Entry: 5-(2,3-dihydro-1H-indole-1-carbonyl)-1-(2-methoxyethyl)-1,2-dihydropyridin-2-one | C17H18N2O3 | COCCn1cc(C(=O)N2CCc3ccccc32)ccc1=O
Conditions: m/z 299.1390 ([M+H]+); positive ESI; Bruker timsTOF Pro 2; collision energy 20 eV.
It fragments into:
(299.1396 100) [C17H19N2O3+]
(267.1133 97) [C16H15N2O2+]
(180.0661 24) [C9H10NO3+]
(150.0551 7) [C8H8NO2+]
